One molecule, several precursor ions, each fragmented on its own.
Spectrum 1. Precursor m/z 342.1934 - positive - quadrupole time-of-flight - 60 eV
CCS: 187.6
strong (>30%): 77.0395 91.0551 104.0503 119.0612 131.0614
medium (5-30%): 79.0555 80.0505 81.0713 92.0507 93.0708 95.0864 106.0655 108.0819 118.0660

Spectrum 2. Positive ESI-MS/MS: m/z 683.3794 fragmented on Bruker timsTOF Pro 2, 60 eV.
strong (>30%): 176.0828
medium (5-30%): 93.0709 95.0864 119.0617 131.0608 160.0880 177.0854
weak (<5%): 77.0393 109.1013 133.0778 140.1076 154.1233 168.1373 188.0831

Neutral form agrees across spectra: 341.1861 from 342.1934 as [M+H]+; 341.1861 from 683.3794 as [2M+H]+.
{"formula": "C18H23N5O2", "fragments": "from the [M+H]+ precursor, 93.0708 C7H9+, 92.0507 C6H6N+, 91.0551 C7H7+, 79.0555 C6H7+, 77.0395 C6H5+", "smiles": "C1(CNC(=O)Cn2nnnc2-c2ccccc2)CCOC2(CCC2)C1"}
